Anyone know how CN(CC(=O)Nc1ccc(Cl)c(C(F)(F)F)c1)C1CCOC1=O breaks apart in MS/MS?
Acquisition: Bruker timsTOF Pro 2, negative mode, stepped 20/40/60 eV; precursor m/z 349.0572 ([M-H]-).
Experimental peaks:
Tall, over 30%: 193.9990 [C7H4ClF3N-]; 305.0680 [C13H13ClF3N2O-]; 349.0574 [C14H13ClF3N2O3-] | Medium, 5 to 30%: 199.0249; 233.9943 [C9H4ClF3NO-]; 277.0358 [C11H9ClF3N2O-]; 291.0527 [C12H11ClF3N2O-]
Collision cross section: 173.9
